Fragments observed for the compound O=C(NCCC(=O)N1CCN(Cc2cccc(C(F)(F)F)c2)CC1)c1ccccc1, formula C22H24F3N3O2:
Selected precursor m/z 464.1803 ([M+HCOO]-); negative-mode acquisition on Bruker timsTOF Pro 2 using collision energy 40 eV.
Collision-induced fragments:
- S [over 30%]: 120.045
- M [5 to 30%]: 291.073, 285.123, 216.063
- W [up to 5%]: 276.051, 180.076, 128.992
